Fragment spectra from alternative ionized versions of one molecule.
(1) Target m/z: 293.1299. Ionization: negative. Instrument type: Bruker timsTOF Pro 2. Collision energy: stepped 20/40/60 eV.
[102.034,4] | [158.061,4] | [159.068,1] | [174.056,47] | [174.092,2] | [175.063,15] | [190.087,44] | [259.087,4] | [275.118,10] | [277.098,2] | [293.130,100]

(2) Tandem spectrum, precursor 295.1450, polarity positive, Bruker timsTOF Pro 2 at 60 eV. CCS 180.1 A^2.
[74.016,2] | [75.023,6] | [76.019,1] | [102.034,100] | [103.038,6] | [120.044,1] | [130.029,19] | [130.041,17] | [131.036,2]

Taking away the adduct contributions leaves 294.1372 from 293.1299 as [M-H]-; 294.1377 from 295.1450 as [M+H]+.
Formula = C18H18N2O2
Fragments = from the [M+H]+ precursor, 130.041 C9H6O+, 130.029 C8H4NO+, 102.034 C7H4N+, 75.023 C6H3+
Smiles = CC(C)(C)c1ccc(O)c(NC(=O)c2ccc(C#N)cc2)c1
Name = N-(5-tert-butyl-2-hydroxyphenyl)-4-cyanobenzamide
